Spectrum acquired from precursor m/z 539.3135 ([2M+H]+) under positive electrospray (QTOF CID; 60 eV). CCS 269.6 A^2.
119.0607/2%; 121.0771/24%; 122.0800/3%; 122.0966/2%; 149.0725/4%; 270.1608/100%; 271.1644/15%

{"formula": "C16H19N3O", "precursor_ion": "C32H39N6O2+", "fragments": "270.1608 C16H20N3O+; 149.0725 C8H9N2O+; 121.0771 C7H9N2+", "groups": "amide, benzene ring, imidazole", "smiles": "c1cc(C)c(NC(=O)C2CCn3ccnc3C2)cc1C"}
